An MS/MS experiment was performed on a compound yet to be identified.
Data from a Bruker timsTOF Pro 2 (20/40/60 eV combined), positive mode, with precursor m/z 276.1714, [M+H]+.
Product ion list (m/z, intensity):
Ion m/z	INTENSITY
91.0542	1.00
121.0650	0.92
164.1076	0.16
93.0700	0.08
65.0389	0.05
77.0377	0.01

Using [M+H]+, the arithmetic 276.1714 - 1.0073 gives 275.1641 Da for M.
Elemental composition C15H21N3O2 (+2.7 ppm, RDBE 7), picked from 9 formulas within 10 ppm.
Proposed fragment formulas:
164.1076 C10H14NO+, loss of C5H8N2O
121.0650 C8H9O+, loss of C7H13N3O
93.0700 C7H9+, loss of C8H13N3O2
91.0542 C7H7+, loss of C8H15N3O2; benzyl/tropylium
65.0389 C5H5+, loss of C10H17N3O2
Annotation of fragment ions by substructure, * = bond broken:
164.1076 *CN(C)Cc1ccccc1OC
121.0650 *Cc1ccccc1OC
93.0700 *Cc1ccccc1*
91.0542 *Cc1ccccc1*
The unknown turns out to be [(2-methoxyphenyl)methyl](methyl){[3-(propan-2-yl)-1,2,4-oxadiazol-5-yl]methyl}amine; its formula is C15H21N3O2 and its SMILES is COc1ccccc1CN(C)Cc1nc(C(C)C)no1.
